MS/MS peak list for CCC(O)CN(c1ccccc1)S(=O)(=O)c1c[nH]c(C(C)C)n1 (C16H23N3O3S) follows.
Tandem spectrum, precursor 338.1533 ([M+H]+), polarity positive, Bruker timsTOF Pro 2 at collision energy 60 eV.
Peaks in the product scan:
abundant: 106.0658 [C7H8N+]
less abundant: 77.0387 [C6H5+]	79.0545 [C6H7+]	132.0817 [C9H10N+]
low abundance: 93.0579 [C6H7N+]	117.0577 [C8H7N+]	118.0657 [C8H8N+]
CCS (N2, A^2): 177.2
